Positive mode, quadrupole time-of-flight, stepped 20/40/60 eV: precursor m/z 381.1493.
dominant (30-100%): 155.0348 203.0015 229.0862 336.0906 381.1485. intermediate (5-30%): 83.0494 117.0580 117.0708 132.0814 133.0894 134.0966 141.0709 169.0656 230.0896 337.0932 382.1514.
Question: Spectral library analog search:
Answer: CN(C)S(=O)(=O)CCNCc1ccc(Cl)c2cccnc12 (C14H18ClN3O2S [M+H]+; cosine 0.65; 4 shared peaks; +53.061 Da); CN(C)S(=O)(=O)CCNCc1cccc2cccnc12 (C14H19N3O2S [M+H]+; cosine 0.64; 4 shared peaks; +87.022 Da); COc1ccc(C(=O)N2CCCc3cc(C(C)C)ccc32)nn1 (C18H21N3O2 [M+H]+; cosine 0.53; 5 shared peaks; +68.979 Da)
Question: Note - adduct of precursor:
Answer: [M+H]+
Question: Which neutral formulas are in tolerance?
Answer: C15H25FN2O6S (+0.8 ppm), C18H24N2O5S (+3.8 ppm), C17H25N4O2PS (-4.1 ppm), C18H21FN2O6 (+9.6 ppm); 117 CHNOPSFCl formulas within 10 ppm
Question: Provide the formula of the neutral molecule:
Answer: C18H24N2O5S
Question: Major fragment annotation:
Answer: 336.0906 C16H18NO5S+; 203.0015 C7H7O5S+; 133.0894 C9H11N+
Question: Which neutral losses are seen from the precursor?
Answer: C2H7N (dimethylamine or ethylamine) to 336.0906
Question: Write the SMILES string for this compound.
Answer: O=C(OC)c1cc(S(=O)(=O)NC(C)C(c2ccccc2)N(C)C)c(C)o1
